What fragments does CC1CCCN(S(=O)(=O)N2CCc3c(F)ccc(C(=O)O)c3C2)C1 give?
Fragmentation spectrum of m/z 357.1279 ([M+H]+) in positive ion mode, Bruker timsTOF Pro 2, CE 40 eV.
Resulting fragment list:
picco 84.082: 6
picco 98.097: 58
picco 103.055: 6
picco 123.061: 9
picco 149.040: 7
picco 150.071: 4
picco 151.056: 5
picco 162.059: 15
picco 167.051: 12
picco 176.051: 7
picco 178.067: 100
picco 194.062: 32
